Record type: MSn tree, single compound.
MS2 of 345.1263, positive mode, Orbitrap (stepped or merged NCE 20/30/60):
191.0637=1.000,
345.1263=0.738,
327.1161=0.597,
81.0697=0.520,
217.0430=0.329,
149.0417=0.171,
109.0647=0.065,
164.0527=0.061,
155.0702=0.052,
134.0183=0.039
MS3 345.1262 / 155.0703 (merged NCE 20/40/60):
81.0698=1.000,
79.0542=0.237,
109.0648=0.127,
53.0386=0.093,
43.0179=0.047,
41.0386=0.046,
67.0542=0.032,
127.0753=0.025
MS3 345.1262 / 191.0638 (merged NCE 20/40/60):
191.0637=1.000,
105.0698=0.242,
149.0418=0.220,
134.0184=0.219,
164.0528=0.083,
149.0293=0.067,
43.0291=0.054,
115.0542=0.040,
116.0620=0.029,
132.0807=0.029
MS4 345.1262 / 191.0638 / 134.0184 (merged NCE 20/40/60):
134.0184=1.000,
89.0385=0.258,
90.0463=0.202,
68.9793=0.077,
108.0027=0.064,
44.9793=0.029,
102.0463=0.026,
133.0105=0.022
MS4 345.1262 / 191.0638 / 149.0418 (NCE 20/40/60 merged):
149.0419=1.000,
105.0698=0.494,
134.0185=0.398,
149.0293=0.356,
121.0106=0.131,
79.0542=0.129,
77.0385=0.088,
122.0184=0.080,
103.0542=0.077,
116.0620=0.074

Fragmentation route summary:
C18H21N2O3S+, minus C10H10N2S gives C8H11O3+
C18H21N2O3S+, minus C8H10O3 gives C10H11N2S+, minus CH2N2 gives C9H9S+
adduct: [M+H]+
formula: C18H20N2O3S
smiles: Cc1ccc(-c2csc(NC(=O)C3CCCCC3C(=O)O)n2)cc1
